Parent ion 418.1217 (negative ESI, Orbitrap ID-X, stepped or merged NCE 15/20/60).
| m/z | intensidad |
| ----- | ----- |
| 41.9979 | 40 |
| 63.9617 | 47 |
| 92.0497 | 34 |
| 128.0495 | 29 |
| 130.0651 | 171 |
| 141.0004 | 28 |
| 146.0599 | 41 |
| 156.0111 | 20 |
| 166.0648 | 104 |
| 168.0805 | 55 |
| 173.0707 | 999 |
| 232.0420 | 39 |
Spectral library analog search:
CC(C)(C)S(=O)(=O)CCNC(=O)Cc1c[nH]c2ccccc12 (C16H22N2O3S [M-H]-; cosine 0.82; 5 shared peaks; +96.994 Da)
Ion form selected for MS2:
[M-H]-
Which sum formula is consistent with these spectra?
C23H21N3O3S
Product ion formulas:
173.0707 C10H9N2O-; 146.0599 C9H8NO-; 130.0651 C9H8N-; 92.0497 C6H6N-; 63.9617 O2S-; 41.9979 CNO-
Structure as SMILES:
O=C(Cc1c[nH]c2ccccc12)NCC(c1cccnc1)S(=O)(=O)c1ccccc1
